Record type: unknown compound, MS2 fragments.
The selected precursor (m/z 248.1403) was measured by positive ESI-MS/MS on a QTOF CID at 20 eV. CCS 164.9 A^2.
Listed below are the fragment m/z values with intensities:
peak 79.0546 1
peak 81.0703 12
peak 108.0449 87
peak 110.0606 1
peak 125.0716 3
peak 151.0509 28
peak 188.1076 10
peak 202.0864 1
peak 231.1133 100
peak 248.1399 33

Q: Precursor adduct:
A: [M+H]+
Q: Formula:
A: C13H17N3O2
Q: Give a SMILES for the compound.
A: NC1CC(C(=O)NCc2cncc(O)c2)C2CC12
Q: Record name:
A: rac-(1R,2R,4S,5S)-4-amino-N-[(5-hydroxypyridin-3-yl)methyl]bicyclo[3.1.0]hexane-2-carboxamide
